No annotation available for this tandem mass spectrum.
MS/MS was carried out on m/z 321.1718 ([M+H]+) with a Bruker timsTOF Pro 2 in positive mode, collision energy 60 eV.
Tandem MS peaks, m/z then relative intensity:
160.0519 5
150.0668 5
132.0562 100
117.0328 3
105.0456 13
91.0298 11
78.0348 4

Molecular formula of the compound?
C19H20N4O
Any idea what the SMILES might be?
CC1CCCN(C(=O)c2ccnc3c2ncn3C)c2ccccc21
